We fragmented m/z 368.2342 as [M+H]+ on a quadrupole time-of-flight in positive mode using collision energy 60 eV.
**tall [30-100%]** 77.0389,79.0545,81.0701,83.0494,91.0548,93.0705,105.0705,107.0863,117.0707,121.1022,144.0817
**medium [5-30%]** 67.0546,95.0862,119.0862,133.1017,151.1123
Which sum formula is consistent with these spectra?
C22H29N3O2
Substance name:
rac-(3aR,6aR)-N-[2-(1H-indol-4-yl)ethyl]-hexahydro-1H-spiro[cyclopenta[b]pyrrole-3,4'-oxane]-1-carboxamide
Proposed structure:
C1CC2C(C1)C1(CCOCC1)CN2C(=O)NCCc1cccc2[nH]ccc12
